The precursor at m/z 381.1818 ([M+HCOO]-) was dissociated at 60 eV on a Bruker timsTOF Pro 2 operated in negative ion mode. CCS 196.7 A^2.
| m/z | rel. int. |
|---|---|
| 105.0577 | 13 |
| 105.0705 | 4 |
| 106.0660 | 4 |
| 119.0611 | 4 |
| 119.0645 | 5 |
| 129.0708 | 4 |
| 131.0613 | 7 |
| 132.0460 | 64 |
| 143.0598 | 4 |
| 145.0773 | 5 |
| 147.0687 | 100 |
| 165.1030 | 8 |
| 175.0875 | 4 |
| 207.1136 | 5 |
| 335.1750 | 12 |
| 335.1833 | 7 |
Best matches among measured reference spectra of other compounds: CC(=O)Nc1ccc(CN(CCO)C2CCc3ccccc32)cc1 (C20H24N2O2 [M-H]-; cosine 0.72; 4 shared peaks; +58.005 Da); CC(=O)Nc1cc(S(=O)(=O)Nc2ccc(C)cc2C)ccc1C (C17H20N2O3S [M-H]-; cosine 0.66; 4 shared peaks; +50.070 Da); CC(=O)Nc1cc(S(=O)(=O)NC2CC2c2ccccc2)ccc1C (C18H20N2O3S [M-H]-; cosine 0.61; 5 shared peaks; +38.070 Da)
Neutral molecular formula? C21H24N2O2
MS2 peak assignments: 335.1750 C21H23N2O2-; 165.1030 C9H13N2O-; 147.0687 C9H9NO-; 132.0460 C8H6NO-; 131.0613 C8H7N2-
Resolved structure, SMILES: CC(=O)Nc1cccc(CN2CCOC3(CCc4ccccc43)C2)c1
What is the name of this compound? N-[3-({2,3-dihydrospiro[indene-1,2'-morpholin]-4'-yl}methyl)phenyl]acetamide
